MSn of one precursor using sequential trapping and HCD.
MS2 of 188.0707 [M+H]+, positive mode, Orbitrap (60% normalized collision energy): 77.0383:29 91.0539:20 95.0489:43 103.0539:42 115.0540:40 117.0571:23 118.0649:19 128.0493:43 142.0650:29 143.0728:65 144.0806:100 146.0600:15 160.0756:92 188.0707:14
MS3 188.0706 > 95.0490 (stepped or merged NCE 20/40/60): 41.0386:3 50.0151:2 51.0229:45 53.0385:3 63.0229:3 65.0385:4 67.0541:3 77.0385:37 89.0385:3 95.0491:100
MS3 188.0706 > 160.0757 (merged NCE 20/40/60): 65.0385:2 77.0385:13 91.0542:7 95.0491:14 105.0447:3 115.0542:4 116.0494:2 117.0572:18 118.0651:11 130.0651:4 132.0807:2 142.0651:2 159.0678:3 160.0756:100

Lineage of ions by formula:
C11H10NO2+ -(CO)-> C10H10NO+
Q: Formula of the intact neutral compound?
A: C11H9NO2
Q: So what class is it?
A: Quinolines and derivatives
Q: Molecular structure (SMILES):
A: Cc1cc(C(=O)O)c2ccccc2n1
